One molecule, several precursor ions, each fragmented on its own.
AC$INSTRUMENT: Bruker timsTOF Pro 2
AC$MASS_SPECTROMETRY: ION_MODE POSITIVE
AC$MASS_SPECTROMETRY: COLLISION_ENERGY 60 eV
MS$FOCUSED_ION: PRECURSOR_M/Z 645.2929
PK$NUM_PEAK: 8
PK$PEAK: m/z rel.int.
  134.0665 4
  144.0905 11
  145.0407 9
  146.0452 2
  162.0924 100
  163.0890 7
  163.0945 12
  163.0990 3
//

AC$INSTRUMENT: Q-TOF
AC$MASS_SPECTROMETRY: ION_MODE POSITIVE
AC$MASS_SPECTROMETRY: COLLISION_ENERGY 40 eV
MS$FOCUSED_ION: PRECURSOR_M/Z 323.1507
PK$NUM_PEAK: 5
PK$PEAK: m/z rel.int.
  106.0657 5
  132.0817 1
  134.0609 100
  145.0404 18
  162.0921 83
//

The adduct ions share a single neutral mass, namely 322.1428 from 645.2929 as [2M+H]+; 322.1434 from 323.1507 as [M+H]+.
{"formula": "C18H18N4O2", "fragments": "from the [M+H]+ precursor, 162.0921 C10H12NO+; 145.0404 C8H5N2O+; 134.0609 C8H8NO+; 106.0657 C7H8N+", "smiles": "O=C(NC1CCCOC1c1ccncc1)c1cn2ccccc2n1"}
